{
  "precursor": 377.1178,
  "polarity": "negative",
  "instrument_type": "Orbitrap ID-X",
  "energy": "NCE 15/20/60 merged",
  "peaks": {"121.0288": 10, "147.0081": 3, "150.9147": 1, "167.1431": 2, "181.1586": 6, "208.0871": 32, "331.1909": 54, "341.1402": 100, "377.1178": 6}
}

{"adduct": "[M+Cl]-", "candidate_formulas": "C21H18N4O (+1.0 ppm), C17H23FO6 (+1.6 ppm), C20H23ClN2O (-4.4 ppm); 30 CHNOPSFCl formulas within 5 ppm", "formula": "C21H18N4O", "rdbe": "15", "name": "1-BENZYL-3-{2-PHENYLIMIDAZO[1,2-A]PYRIDIN-3-YL}UREA", "smiles": "O=C(NCc1ccccc1)Nc1c(-c2ccccc2)nc2ccccn12"}
